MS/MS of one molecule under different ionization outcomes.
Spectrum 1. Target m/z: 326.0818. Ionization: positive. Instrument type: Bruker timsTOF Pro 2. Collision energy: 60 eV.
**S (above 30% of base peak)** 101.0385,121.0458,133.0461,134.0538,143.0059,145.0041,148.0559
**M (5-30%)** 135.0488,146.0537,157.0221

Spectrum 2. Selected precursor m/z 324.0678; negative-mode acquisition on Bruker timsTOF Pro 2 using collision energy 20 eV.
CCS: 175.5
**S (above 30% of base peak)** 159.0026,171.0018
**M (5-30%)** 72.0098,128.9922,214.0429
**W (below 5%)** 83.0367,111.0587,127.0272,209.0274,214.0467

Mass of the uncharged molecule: 325.0745 from 326.0818 as [M+H]+; 325.0751 from 324.0678 as [M-H]-.
Q: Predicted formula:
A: C13H13ClFN5O2
Q: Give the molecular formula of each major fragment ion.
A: from the [M-H]- precursor, 171.0018 C8H5ClFO-; 159.0026 C7H5ClFO-; 128.9922 C6H3ClF-; 83.0367 C2H3N4-
Q: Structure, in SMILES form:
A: O=C(Cn1cnnn1)N1CCOC(c2ccc(F)c(Cl)c2)C1
